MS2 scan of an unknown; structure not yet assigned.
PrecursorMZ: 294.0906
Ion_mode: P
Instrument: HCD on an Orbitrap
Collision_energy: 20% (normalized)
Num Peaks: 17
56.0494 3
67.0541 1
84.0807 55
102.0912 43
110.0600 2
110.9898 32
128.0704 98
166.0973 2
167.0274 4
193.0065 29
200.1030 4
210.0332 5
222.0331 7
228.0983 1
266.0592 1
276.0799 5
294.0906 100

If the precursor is [M+H]+, then M = 294.0906 - 1.0073 = 293.0833 Da.
23 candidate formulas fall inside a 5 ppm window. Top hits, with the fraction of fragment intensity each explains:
C13H15N3O3S -0.3 ppm, 100%
C12H17ClFNO4 +1.1 ppm, 85%
C10H16FN3O4S -4.2 ppm, 84%
m/z 166.0973 fits C8H12N3O+ from C13H15N3O3S but has no sub-formula in C12H17ClFNO4.
Of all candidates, C13H15N3O3S explains the product ions best (-0.3 ppm, RDBE 8).
My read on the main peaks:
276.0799 C13H14N3O2S+, loss of water (H2O)
222.0331 C9H8N3O2S+, loss of C4H8O
210.0332 C8H8N3O2S+, loss of C5H8O
193.0065 C8H5N2O2S+, loss of C5H11NO
167.0274 C7H7N2OS+, loss of C6H9NO2
128.0704 C6H10NO2+, loss of C7H6N2OS
102.0912 C5H12NO+, loss of C8H4N2O2S
84.0807 C5H10N+, loss of C8H6N2O3S; tetrahydropyridinium (piperidine type)
56.0494 C3H6N+, loss of C10H10N2O3S
Fragment-to-structure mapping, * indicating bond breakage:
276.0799 *C1CCN(C(=O)Nc2cc(-c3cccs3)on2)CC1
210.0332 *N(*)C(=O)Nc1cc(-c2cccs2)on1
193.0065 *C(=O)Nc1cc(-c2cccs2)on1
167.0274 *Nc1cc(-c2cccs2)on1
The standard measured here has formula C13H15N3O3S and structure O=C(Nc1cc(-c2cccs2)on1)N1CCC(O)CC1.
